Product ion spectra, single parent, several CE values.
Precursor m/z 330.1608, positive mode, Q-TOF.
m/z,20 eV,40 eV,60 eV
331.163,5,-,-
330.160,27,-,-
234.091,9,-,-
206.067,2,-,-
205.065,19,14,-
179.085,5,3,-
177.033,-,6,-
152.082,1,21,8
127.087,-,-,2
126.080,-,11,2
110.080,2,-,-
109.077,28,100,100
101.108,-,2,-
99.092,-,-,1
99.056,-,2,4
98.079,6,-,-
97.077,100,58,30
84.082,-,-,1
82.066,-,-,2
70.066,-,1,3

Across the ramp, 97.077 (C5H9N2+) is the base peak at the low end and 109.077 (C6H9N2+) at the high end.
adduct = [M+H]+
formula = C13H23N5O3S
smiles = Cc1c(CNC(=O)N2CCCN(S(C)(=O)=O)CC2)cnn1C
